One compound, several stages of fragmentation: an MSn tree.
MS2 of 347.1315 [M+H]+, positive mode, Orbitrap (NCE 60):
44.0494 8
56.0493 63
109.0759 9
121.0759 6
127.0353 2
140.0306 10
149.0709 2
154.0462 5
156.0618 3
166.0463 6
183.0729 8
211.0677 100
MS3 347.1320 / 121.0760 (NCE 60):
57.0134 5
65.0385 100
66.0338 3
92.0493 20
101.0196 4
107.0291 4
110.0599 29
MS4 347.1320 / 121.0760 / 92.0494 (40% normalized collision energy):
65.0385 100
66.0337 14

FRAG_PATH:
C17H17F2N4O2+, minus C10H8F2N2O2 gives C7H9N2+, minus CH3N gives C6H6N+
What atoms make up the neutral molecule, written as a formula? C17H16F2N4O2
Canonical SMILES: Cc1ccnc(NC(=O)CN2CCN(c3ccc(F)c(F)c3)C2=O)c1
